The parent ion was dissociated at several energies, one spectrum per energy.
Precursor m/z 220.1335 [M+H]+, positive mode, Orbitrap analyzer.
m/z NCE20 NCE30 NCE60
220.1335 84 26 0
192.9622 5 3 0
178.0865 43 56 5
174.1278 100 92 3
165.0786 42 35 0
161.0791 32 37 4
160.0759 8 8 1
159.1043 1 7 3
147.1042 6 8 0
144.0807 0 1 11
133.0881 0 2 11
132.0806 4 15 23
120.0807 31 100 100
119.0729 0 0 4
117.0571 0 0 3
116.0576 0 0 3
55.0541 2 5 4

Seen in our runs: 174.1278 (C12H16N+) tops the low-energy scan, 120.0807 (C8H10N+) tops the high-energy scan.
1. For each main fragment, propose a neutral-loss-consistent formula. 178.0865 C10H12NO2+; 174.1278 C12H16N+; 165.0786 C9H11NO2+; 144.0807 C10H10N+; 133.0881 C9H11N+; 132.0806 C9H10N+; 120.0807 C8H10N+
2. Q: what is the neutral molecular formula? C13H17NO2
3. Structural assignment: C=C(C)CNc1ccc(C(C)C(=O)O)cc1
4. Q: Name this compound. alminoprofen
